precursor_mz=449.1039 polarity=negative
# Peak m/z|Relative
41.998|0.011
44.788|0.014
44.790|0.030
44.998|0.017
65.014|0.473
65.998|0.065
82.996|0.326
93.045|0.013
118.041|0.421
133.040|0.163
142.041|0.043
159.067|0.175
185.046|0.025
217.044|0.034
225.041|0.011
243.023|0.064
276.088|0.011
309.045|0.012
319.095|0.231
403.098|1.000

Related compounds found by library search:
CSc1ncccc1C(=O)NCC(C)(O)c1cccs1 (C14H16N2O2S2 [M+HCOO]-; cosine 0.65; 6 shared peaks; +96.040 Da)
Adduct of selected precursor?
[M+HCOO]-
Which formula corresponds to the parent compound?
C20H16N6O2S
Parent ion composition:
C21H17N6O4S-
Key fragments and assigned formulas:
403.098 C20H15N6O2S-, 319.095 C16H11N6O2-, 243.023 C12H7N2O2S-, 217.044 C11H9N2OS-, 159.067 C8H7N4-, 133.040 C7H5N2O-, 82.996 C4H3S-, 65.014 C3HN2-
Detected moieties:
amide, benzene ring, pyridine, thiophene, pyrazole
Assigned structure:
Nc1c(C(=O)Nc2cccc(NC(=O)c3cccs3)c2)cnn1-c1ccccn1
MS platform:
Orbitrap ID-X, MSn scans merged into one pseudo-MS2
Collision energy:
merged NCE 15/20/40/60
